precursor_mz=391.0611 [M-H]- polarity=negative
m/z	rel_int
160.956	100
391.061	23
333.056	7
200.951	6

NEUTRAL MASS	392.0694
FORMULA	C19H18Cl2N2O3
PRECURSOR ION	C19H17Cl2N2O3-
SMILES	O=C(COc1ccc(Cl)cc1Cl)Nc1cccc(N2CCCCC2=O)c1
INSTRUMENT	Orbitrap ID-X
COLLISION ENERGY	NCE 20%
